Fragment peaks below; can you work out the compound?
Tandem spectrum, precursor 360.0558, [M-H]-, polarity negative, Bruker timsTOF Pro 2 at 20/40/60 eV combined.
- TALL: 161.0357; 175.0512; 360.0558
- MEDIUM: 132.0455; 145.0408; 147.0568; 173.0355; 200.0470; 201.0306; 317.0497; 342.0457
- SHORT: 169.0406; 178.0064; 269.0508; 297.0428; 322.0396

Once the [M-H]- adduct is accounted for, M = 360.0558 + 1.0073 = 361.0631 Da.
Mass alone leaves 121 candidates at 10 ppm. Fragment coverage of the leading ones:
C17H13ClFN3O3 +0.4 ppm, 100%
C18H11N5O2S -0.7 ppm, 100%
C10H15N7O4S2 +1.1 ppm, 100%
Fragment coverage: C17H13ClFN3O3 equals C18H11N5O2S. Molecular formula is C17H13ClFN3O3 (+0.4 ppm, RDBE 12).
Fragment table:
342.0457 C17H10ClFN3O2-, loss of water (H2O)
175.0512 C9H7N2O2-, loss of C8H5ClFNO
173.0355 C9H5N2O2-, loss of C8H7ClFNO
161.0357 C8H5N2O2-, loss of C9H7ClFNO
145.0408 C8H5N2O-, loss of C9H7ClFNO2
Rough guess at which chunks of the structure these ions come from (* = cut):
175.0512 *Cn1c(=O)[nH]c(=O)c2ccccc21
173.0355 *Cn1c(=O)[nH]c(=O)c2ccccc21
161.0357 *n1c(=O)[nH]c(=O)c2ccccc21
Assigned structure O=C(Cn1c(=O)[nH]c(=O)c2ccccc21)NCc1ccc(Cl)cc1F; molecular formula C17H13ClFN3O3.
